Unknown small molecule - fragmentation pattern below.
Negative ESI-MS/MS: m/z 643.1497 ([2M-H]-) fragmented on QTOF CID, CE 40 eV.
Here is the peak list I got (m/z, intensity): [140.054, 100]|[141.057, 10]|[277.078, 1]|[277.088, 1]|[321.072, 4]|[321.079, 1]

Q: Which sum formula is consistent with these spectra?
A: C15H15FN2O3S
Q: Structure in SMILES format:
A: CC(C)c1nc(CC(=O)Nc2ccc(F)c(C(=O)O)c2)cs1
